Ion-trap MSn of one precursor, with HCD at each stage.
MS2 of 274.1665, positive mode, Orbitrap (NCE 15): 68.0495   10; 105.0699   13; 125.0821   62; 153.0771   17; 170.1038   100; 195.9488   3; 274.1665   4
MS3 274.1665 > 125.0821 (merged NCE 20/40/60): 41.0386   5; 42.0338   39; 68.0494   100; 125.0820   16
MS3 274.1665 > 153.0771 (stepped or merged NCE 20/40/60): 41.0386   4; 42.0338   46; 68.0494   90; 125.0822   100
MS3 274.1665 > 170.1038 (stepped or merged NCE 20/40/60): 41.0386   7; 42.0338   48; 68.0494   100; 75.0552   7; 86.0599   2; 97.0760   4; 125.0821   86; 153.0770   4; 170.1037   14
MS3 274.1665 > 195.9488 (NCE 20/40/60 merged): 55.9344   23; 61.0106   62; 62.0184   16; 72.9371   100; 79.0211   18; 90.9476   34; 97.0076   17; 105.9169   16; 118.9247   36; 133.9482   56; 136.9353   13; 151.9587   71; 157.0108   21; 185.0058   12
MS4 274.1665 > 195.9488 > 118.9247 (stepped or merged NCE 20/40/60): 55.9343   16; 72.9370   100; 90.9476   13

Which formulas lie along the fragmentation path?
C14H20N5O+ -(C9H11NO)-> C5H9N4+
C14H20N5O+ -(C8H11N)-> C6H9N4O+
C14H20N5O+ -(C8H8)-> C6H12N5O+
Q: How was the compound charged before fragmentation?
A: [M+H]+
Q: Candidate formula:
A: C14H19N5O
Q: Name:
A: 2-{[(1-methyl-1H-1,2,3-triazol-4-yl)methyl][(1R)-1-phenylethyl]amino}acetamide
Q: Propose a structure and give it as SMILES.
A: CC(c1ccccc1)N(CC(N)=O)Cc1cn(C)nn1
